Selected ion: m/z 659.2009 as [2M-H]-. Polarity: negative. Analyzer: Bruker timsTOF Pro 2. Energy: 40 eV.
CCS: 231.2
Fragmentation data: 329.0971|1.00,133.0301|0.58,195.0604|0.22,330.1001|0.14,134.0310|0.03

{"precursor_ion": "C34H35N4O6S2-", "formula": "C17H18N2O3S", "rdbe": "10", "smiles": "N1(C(=O)c2ccsc2)CCN(C(=O)Cc2ccccc2O)CC1", "name": "2-(2-hydroxyphenyl)-1-[4-(thiophene-3-carbonyl)piperazin-1-yl]ethan-1-one"}
